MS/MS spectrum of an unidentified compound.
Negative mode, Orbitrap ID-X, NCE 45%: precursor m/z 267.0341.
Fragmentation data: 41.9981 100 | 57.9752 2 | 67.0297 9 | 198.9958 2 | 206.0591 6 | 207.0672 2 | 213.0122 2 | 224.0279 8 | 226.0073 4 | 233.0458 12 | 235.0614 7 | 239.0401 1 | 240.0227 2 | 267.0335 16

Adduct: [M-H]-
Neutral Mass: 268.0419
Precursor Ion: C13H7N4OS-
Fragments: 224.0279 C12H6N3S-; 67.0297 C3H3N2-; 41.9981 CNO-
Neutral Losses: CHNO (isocyanic acid) to 224.0279
Formula: C13H8N4OS
Class: Organoheterocyclic compounds > Benzothiazoles
Smiles: O=C1Nc2ccc3ncsc3c2C1=Cc1cnc[nH]1
